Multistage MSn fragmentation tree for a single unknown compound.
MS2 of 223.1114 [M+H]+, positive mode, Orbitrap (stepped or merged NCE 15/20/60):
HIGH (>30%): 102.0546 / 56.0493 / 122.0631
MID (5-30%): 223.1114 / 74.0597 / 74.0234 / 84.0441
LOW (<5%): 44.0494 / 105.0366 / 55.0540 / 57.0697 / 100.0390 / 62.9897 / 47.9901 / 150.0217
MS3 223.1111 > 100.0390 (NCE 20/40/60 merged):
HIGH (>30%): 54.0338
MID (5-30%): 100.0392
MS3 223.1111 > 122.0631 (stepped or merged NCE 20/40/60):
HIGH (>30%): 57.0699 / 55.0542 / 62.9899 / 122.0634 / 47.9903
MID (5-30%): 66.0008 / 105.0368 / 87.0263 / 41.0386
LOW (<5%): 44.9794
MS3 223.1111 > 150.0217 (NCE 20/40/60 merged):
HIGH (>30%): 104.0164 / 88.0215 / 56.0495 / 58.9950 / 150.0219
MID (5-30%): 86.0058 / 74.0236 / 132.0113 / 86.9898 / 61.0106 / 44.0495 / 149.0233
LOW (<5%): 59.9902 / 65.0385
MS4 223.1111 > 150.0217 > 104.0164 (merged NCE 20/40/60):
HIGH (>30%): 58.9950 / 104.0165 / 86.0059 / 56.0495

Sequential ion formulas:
C8H19N2O3S+ -(C4H13NOS)-> C4H6NO2+
C8H19N2O3S+ -(C4H7NO2)-> C4H12NOS+
C8H19N2O3S+ -(C4H11N)-> C4H8NO3S+ -(CH2O2)-> C3H6NOS+
{"formula": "C8H18N2O3S", "class": "Amino acids, peptides, and analogues", "smiles": "CCCCS(=N)(=O)CCC(N)C(=O)O"}
